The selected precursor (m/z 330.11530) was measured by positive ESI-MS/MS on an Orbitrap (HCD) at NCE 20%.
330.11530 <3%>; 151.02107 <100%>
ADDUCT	[M+H]+
NEUTRAL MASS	329.1086
CANDIDATE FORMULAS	C11H13F6N5 (+1.5 ppm), C18H19NO3S (-1.6 ppm), C11H25ClN3O2PS (-4.1 ppm); 28 CHNOPSFCl formulas within 5 ppm
FORMULA	C18H19NO3S
FRAGMENTS	151.02107 C8H7OS+
RDBE	10
SMILES	CCC1(C)Oc2ccc(NC(=O)c3ccccc3SC)cc2O1
